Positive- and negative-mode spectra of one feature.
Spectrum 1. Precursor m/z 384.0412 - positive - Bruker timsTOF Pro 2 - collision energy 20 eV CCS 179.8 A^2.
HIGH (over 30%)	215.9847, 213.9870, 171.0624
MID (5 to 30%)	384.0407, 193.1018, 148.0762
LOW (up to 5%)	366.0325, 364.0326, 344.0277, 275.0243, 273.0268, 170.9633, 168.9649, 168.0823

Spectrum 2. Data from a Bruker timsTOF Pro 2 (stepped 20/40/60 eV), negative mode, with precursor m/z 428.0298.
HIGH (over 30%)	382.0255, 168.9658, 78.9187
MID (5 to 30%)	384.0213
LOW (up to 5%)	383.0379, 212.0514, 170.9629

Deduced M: 383.0339 from 384.0412 as [M+H]+; 383.0316 from 428.0298 as [M+HCOO]-.
{"formula": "C17H16BrF2NO2", "fragments": "from the [M+H]+ precursor, 364.0326 C17H16BrFNO2+; 171.0624 C9H9F2O+; 168.9649 C7H6Br+; 148.0762 C9H10NO+", "name": "2-(4-bromophenyl)-N-{1-[3-(difluoromethoxy)phenyl]ethyl}acetamide", "smiles": "CC(NC(=O)Cc1ccc(Br)cc1)c1cccc(OC(F)F)c1"}
